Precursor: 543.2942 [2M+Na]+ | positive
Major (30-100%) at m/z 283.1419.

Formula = C15H20N2O2
Instrument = Bruker timsTOF Pro 2
Collision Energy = 20/40/60 eV combined
Ccs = 227.4
